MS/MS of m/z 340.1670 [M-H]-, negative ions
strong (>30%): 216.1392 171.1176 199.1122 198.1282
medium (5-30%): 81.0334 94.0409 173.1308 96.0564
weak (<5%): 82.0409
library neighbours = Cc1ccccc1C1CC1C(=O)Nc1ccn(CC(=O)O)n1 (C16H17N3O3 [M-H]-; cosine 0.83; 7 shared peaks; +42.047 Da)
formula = C19H23N3O3
smiles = CC1(C)CCC(CC(=O)Nc2ccn(CC(=O)O)n2)c2ccccc21
instrument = Bruker timsTOF Pro 2
collision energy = 60 eV
ccs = 186.4
